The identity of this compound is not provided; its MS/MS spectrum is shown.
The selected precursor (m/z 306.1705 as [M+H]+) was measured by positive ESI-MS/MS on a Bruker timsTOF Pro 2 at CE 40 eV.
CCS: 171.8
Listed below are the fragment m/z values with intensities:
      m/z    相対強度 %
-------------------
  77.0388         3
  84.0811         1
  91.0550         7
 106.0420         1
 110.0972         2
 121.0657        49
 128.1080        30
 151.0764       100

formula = C17H23NO4
smiles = COc1ccc(CC(=O)N2CCOC3CCCC32)c(OC)c1
name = 2-(2,4-dimethoxyphenyl)-1-{octahydrocyclopenta[b][1,4]oxazin-4-yl}ethan-1-one
